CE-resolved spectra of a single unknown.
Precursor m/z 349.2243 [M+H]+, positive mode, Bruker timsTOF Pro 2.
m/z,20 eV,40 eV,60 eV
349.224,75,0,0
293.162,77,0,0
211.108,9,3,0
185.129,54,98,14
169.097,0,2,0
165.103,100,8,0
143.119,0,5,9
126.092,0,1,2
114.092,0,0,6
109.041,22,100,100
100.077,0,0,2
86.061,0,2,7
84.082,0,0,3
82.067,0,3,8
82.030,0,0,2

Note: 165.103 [C9H13N2O+] is the top peak at low CE, replaced by 109.041 [C5H5N2O+] once the energy is high.
Q: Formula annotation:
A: C18H28N4O3
Q: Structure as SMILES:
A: CC(=O)N1CCOC2CCN(C(=O)c3cn(C(C)(C)C)nc3C)CC21
